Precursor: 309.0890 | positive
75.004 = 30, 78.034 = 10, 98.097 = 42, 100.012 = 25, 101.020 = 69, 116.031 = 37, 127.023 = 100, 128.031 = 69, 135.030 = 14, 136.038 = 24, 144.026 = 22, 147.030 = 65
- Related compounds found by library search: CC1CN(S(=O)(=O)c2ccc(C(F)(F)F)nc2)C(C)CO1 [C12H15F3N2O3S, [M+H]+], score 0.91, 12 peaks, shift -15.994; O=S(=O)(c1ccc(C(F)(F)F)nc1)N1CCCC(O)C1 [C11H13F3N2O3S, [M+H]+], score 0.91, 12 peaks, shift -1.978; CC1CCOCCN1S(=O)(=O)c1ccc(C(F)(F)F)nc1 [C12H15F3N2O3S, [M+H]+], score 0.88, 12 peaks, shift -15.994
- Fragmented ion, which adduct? [M+H]+
- What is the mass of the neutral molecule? 308.0806
- Which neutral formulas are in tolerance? C12H15F3N2O2S (+3.5 ppm), C13H14FN4O2P (-6.9 ppm), C13H16F3O3P (+9.1 ppm); 65 CHNOPSFCl formulas within 10 ppm
- Predicted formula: C12H15F3N2O2S
- Determine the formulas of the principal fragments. 128.031 C6H4F2N+; 98.097 C6H12N+; 78.034 C5H4N+
- Tentative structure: CC1CN(S(=O)(=O)c2ccc(C(F)(F)F)nc2)CC1C
- Instrument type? Bruker timsTOF Pro 2
- Energy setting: 60 eV
- Collision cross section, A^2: 166.1
